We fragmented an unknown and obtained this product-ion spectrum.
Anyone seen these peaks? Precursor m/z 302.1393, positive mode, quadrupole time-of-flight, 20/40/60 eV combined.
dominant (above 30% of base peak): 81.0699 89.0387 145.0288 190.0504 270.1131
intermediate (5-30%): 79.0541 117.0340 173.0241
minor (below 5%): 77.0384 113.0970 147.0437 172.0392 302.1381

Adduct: [M+H]+
Neutral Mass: 301.1314
Precursor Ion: C17H20NO4+
Fragments: 270.1131 C16H16NO3+; 145.0288 C9H5O2+; 81.0699 C6H9+
Neutral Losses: CH4O (methanol) to 270.1131
Diagnostic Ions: 77.0384 = phenyl
Formula: C17H19NO4
Rdbe: 9
Groups: amide, methoxy, benzene ring
Smiles: COC1(C(C)NC(=O)c2cc3ccccc3c(=O)o2)CCC1
Name: N-[1-(1-methoxycyclobutyl)ethyl]-1-oxo-1H-isochromene-3-carboxamide
